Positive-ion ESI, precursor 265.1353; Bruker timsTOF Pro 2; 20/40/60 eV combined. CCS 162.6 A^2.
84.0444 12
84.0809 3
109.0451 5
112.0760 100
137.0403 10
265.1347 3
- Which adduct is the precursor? [M+H]+
- Exact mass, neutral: 264.1274
- what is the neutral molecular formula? C14H17FN2O2
- Which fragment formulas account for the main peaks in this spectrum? 137.0403 C8H6FO+, 112.0760 C6H10NO+, 109.0451 C7H6F+, 84.0444 C4H6NO+
- Which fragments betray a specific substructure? 109.0451 = fluorobenzyl
- Rings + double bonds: 7
- What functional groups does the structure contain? amide; lactam; benzene ring; aryl fluoride
- Annotated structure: CCN1CC(NC(=O)c2ccc(C)c(F)c2)CC1=O
